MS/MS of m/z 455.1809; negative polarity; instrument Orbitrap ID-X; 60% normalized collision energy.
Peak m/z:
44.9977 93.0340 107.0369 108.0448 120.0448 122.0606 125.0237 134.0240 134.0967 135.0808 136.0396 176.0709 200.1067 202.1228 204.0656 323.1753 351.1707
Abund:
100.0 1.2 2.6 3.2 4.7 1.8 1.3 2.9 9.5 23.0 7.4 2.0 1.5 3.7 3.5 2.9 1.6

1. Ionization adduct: [M+HCOO]-
2. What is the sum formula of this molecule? C23H26N2O5
3. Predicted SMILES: CC(C)c1ccc(OCC(=O)NCC2CC(=O)N(c3ccc4c(c3)OCO4)C2)cc1
